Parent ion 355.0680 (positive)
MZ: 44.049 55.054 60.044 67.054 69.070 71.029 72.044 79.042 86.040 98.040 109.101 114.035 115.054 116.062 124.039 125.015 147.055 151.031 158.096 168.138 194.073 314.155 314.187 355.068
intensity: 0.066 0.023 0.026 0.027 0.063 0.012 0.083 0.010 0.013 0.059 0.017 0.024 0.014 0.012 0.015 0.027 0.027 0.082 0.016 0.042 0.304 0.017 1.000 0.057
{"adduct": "[M+H]+", "candidate_formulas": "C16H16ClFN2O2S (+0.6 ppm), C21H13ClF2O (-4.5 ppm), C10H12F2N4O8 (-4.5 ppm), C10H11N8O5P (+4.9 ppm); 72 CHNOPSFCl formulas within 5 ppm", "formula": "C16H16ClFN2O2S", "smiles": "c1ncc(S(=O)(=O)N2CCCC2Cc2ccccc2Cl)cc1F", "instrument": "Orbitrap ID-X", "collision_energy": "stepped or merged NCE 15/20/60"}
